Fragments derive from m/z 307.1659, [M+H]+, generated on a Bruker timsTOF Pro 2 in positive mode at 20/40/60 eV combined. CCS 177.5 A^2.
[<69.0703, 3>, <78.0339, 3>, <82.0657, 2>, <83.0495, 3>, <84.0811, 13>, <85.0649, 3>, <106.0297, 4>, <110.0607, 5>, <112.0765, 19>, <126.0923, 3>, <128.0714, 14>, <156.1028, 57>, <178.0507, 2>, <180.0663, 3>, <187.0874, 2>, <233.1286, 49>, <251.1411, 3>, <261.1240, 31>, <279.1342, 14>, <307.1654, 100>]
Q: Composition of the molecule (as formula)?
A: C16H22N2O4
Q: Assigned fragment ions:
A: 261.1240 C14H17N2O3+; 233.1286 C13H17N2O2+; 156.1028 C8H14NO2+
Q: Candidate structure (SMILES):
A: CCOCC1CCN(C(=O)c2ccc(C(=O)OCC)cn2)C1
